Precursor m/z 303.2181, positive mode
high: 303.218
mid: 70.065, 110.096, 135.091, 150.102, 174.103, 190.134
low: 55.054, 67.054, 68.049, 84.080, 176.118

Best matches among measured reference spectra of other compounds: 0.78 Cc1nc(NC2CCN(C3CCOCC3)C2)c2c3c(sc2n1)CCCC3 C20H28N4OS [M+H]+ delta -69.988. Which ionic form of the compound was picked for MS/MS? [M+H]+. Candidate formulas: C17H26N4O (+0.5 ppm), C14H27FN4O2 (-3.2 ppm), C12H26F4N4 (+4.8 ppm), C15H31N2O2P (-4.9 ppm), C16H30O5 (+5.0 ppm); 6 CHNOPSFCl formulas within 5 ppm. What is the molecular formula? C17H26N4O. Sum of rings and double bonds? 7. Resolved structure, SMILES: Cc1cc(NC2CCN(C3CCOCC3)C2)nc(C2CC2)n1. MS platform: Orbitrap ID-X, MSn scans merged into one pseudo-MS2. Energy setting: stepped or merged NCE 20/40/60.
